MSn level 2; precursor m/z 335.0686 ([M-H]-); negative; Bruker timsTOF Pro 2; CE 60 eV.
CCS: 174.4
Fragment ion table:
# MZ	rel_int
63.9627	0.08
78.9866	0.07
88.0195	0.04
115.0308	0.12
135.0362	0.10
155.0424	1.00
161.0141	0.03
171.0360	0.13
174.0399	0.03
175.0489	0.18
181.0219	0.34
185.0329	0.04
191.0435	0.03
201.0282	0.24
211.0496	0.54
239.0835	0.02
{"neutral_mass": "336.0755", "precursor_ion": "C13H14F3N2O3S-", "formula": "C13H15F3N2O3S", "rdbe": "6", "smiles": "CS(=O)(=O)Nc1ccc(C(F)(F)F)cc1NC(=O)C1CCC1"}
